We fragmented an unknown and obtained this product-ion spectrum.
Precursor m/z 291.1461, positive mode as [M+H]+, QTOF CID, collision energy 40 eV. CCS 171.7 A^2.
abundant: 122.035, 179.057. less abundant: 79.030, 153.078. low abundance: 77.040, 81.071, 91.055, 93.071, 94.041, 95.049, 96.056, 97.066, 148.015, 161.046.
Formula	C14H18N4O3
Smiles	CNC(=O)c1ccc(NC(=O)C2CCOC2C2CC2)nn1
